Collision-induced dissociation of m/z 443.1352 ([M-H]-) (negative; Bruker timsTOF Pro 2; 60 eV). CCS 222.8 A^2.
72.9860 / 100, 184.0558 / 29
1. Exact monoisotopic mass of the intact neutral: 444.1443
2. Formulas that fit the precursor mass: C19H24Cl2F2N6 (+3.9 ppm), C19H23F3N4O3S (-4.1 ppm), C20H30ClN2O3PS (+4.8 ppm); 267 CHNOPSFCl formulas within 10 ppm
3. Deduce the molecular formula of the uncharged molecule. C19H23F3N4O3S
4. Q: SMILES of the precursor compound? COCCC(NC(=O)Nc1nnc(C2CCOCC2)s1)c1cccc(C(F)(F)F)c1
